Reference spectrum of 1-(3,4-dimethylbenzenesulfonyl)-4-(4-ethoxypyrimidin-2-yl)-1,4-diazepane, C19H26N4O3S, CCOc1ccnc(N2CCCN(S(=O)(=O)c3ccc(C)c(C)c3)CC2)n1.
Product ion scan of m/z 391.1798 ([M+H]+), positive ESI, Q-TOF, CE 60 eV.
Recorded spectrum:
major, > 30 %: [105.070 [C8H9+] 112.051 124.054 126.067 136.051 [C6H6N3O+] 138.067 [C6H8N3O+] 150.067 [C7H8N3O+]]
moderate, 5–30 %: [79.055 82.066 [C5H8N+] 95.025 [C4H3N2O+] 96.032 [C4H4N2O+] 109.040 [C5H5N2O+] 152.082 [C7H10N3O+] 164.082 [C8H10N3O+] 166.098 [C8H12N3O+] 178.098 [C9H12N3O+]]
Ion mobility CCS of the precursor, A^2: 192.4
